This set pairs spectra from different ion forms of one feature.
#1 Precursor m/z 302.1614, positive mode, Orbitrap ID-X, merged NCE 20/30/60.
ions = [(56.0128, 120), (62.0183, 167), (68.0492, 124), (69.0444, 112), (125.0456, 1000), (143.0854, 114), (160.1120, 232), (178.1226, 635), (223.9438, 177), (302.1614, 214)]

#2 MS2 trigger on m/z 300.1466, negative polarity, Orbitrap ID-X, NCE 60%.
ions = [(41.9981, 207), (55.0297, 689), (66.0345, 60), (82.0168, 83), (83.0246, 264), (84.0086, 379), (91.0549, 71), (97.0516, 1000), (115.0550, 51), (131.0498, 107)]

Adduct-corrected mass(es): 301.1541 from 302.1614 as [M+H]+; 301.1539 from 300.1466 as [M-H]-.
Q: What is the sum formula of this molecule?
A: C15H19N5O2
Q: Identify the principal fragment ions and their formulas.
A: from the [M+H]+ precursor, 178.1226 C11H16NO+; 160.1120 C11H14N+; 125.0456 C4H5N4O+; 68.0492 C4H6N+; 56.0128 C2H2NO+
Q: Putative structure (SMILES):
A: Cn1nncc1NC(=O)N1CC(O)C(Cc2ccccc2)C1
